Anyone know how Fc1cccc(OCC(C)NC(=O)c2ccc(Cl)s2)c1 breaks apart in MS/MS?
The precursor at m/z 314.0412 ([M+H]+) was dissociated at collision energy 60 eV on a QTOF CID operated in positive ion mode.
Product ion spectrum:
144.9515 999
116.9564 245
72.9840 244
Ion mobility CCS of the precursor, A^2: 170.4
